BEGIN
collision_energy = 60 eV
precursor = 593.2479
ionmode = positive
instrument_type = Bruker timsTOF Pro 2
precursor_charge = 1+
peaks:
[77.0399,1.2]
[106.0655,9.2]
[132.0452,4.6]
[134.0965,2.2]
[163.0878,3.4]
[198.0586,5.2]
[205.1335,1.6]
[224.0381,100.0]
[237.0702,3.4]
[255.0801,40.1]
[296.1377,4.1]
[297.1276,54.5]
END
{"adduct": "[2M+H]+", "formula": "C14H20N2O3S", "groups": "amide; aniline nitrogen; sulfonamide; benzene ring", "smiles": "CC(C)N(C)C(=O)c1ccc(N2CCCS2(=O)=O)cc1", "name": "4-(1,1-dioxo-1lambda6,2-thiazolidin-2-yl)-N-methyl-N-(propan-2-yl)benzamide"}
